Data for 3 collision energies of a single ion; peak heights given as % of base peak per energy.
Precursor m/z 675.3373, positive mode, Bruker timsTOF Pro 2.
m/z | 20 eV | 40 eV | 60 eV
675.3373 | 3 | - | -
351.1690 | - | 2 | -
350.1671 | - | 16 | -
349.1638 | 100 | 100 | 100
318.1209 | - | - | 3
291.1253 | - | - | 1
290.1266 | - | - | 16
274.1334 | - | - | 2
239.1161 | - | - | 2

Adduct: [2M+Na]+
Fragments: 349.1638 C18H22N4NaO2+; 290.1266 C16H17N3NaO+
Formula: C18H22N4O2
Smiles: CNC(=O)CNC(=O)c1nc(-c2ccccc2)n2c1CCCCC2
Name: N-methyl-2-({3-phenyl-5H,6H,7H,8H,9H-imidazo[1,5-a]azepin-1-yl}formamido)acetamide
